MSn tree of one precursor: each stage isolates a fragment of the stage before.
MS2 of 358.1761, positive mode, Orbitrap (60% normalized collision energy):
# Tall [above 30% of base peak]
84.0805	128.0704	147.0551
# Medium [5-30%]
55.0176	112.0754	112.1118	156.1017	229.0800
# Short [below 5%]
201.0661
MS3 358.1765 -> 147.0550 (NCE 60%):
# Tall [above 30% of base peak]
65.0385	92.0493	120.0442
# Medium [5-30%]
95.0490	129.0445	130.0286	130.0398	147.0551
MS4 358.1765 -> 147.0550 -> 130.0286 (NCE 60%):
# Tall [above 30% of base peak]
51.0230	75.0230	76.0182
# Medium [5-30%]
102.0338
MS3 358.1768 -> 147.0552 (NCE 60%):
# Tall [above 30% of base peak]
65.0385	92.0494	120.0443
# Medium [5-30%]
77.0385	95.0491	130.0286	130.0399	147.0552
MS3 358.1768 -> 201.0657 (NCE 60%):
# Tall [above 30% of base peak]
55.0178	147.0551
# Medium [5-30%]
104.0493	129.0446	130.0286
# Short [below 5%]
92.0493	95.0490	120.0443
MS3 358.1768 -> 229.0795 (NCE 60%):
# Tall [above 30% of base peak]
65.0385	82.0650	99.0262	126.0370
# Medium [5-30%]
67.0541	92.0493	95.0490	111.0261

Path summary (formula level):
C19H24N3O4+ -(C11H17NO3)-> C8H7N2O+ -(H3N)-> C8H4NO+
C19H24N3O4+ -(C8H15NO2)-> C11H9N2O2+
{"adduct": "[M+H]+", "formula": "C19H23N3O4", "name": "ethyl 1-(3-(4-oxoquinazolin-3(4H)-yl)propanoyl)piperidine-3-carboxylate", "smiles": "CCOC(=O)C1CCCN(C(=O)CCn2cnc3ccccc3c2=O)C1"}
